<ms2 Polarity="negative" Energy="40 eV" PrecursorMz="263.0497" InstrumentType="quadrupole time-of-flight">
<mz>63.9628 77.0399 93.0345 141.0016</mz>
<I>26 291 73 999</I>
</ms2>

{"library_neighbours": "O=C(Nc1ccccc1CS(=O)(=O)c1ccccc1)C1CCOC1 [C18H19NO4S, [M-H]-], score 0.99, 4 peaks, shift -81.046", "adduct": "[M-H]-", "candidate_formulas": "C12H12N2O3S (+0.4 ppm), C10H14F2N2S2 (+1.2 ppm), C20H8O (-2.0 ppm), C9H13FN2O4S (-3.9 ppm); 39 CHNOPSFCl formulas within 10 ppm", "formula": "C12H12N2O3S", "smiles": "c1(C)ccc(NS(=O)(=O)c2ccccc2)c(O)n1", "name": "N-(2-hydroxy-6-methylpyridin-3-yl)benzenesulfonamide"}
